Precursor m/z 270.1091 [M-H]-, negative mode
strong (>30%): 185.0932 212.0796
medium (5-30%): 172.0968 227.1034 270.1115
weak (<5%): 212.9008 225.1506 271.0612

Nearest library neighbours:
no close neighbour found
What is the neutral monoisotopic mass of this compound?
271.1168
Which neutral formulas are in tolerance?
C11H17N3O5 (-1.6 ppm), C12H18FN3OS (+3.4 ppm), C12H13N7O (-6.6 ppm), C9H22FN3OS2 (-9.1 ppm), C7H21N5O2S2 (+10.0 ppm); 22 CHNOPSFCl formulas within 10 ppm
Write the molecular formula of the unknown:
C11H17N3O5
Elucidated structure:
CCOC1COCC1NC(=O)Cn1nc(C)oc1=O
Instrument:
Bruker timsTOF Pro 2
Which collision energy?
20 eV
CCS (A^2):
171.2
